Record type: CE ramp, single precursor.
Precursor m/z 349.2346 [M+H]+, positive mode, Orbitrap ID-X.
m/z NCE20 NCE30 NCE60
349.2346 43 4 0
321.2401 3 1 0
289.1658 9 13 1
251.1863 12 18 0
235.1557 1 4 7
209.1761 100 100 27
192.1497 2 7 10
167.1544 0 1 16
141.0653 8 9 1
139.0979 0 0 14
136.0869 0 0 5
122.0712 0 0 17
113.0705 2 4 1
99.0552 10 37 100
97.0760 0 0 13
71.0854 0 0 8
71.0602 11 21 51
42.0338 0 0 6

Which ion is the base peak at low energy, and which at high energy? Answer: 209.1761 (C11H21N4+) and 99.0552 (C4H7N2O+), respectively.
Fragments: 289.1658 C15H21N4O2+; 251.1863 C13H23N4O+; 209.1761 C11H21N4+; 167.1544 C10H19N2+; 139.0979 C6H11N4+; 122.0712 C6H8N3+; 99.0552 C4H7N2O+; 97.0760 C5H9N2+
Formula: C17H28N6O2
Smiles: CCCCCn1nc(C)c(C=NNC(=O)CC2NCCNC2=O)c1C
